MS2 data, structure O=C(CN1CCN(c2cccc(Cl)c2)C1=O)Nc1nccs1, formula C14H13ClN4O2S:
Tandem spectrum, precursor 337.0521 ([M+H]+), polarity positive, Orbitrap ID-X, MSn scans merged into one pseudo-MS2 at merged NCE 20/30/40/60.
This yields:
mz	I [%]	annotation
209.0476	100	C10H10ClN2O+
56.0494	57	C3H6N+
237.0427	30	C11H10ClN2O2+
337.0519	13	C14H14ClN4O2S+
138.0104	6	C7H5ClN+
44.0494	4	C2H6N+
181.0527	3	C9H10ClN2+
164.0260	3	C9H7ClN+
41.0260	3	C2H3N+
75.0228	3	C6H3+
139.0056	2	C6H4ClN2+
117.0571	2	C8H7N+
152.0260	2	C8H7ClN+
